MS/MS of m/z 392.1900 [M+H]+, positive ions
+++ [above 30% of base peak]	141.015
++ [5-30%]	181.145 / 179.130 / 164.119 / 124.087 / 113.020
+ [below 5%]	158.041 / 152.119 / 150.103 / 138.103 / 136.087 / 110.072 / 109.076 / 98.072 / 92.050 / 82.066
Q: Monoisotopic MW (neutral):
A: 391.1820
Q: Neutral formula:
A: C19H23F2N5O2
Q: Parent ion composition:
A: C19H24F2N5O2+
Q: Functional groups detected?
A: amide, benzene ring, piperidine, aryl fluoride
Q: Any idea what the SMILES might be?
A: CCc1nc(C2CCN(C(=O)CCNC(=O)c3ccc(F)cc3F)CC2)n[nH]1
Q: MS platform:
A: Bruker timsTOF Pro 2
Q: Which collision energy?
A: 60 eV
Q: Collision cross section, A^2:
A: 188.2
